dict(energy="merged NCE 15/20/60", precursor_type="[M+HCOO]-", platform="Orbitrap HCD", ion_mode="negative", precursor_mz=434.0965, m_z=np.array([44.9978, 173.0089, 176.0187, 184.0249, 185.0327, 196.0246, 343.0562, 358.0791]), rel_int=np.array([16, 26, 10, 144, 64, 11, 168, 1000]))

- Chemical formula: C19H14F3N3O3
- Looking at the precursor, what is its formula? C20H15F3N3O5-
- Peak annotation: 358.0791 C18H11F3N3O2-; 185.0327 C8H4F3N2-
- Propose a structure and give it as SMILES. CN1C(=O)N(c2ccc(C#N)c(C(F)(F)F)c2)C(=O)C1(CO)c1ccccc1
